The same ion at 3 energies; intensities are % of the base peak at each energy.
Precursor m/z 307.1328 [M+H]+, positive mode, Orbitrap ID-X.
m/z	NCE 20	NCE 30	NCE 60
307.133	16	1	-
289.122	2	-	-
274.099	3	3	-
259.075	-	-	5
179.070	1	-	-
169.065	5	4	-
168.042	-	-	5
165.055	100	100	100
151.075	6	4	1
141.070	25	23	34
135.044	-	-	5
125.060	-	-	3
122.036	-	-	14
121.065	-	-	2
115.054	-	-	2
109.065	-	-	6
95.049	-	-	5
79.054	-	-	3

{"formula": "C20H18O3", "smiles": "COc1ccc(C(=O)Cc2ccc3ccccc3c2)c(OC)c1"}
